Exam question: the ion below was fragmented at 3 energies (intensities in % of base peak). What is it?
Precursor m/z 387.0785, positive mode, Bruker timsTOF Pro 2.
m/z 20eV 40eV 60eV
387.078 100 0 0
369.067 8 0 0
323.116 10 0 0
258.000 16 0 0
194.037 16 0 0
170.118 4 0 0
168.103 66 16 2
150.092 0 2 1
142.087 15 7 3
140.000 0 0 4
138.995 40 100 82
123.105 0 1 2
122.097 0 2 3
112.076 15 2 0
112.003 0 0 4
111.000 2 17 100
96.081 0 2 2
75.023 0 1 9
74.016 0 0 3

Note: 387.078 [C16H20ClN2O5S+] is the top peak at low CE, replaced by 111.000 [C6H4Cl+] once the energy is high.
Which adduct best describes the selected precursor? [M+H]+. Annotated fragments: 258.000 C10H9ClNO3S+, 194.037 C10H9ClNO+, 138.995 C7H4ClO+, 112.076 C6H10NO+, 111.000 C6H4Cl+. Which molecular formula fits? C16H19ClN2O5S. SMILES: O=C(O)C1CCCN(S(=O)(=O)C2CN(C(=O)c3cccc(Cl)c3)C2)C1. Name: 1-{[1-(3-chlorobenzoyl)azetidin-3-yl]sulfonyl}piperidine-3-carboxylic acid.
